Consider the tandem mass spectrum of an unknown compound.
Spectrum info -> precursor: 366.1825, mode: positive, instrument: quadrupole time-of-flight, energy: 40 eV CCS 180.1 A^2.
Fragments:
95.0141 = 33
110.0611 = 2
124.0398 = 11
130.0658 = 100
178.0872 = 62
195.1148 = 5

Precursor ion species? [M+H]+. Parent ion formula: C21H24N3O3+. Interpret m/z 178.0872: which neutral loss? C11H12N2O. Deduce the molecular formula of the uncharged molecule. C21H23N3O3. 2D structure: c1ccc(C(=O)N2CCC(NC(=O)CCc3c[nH]c4ccccc34)CC2)o1.
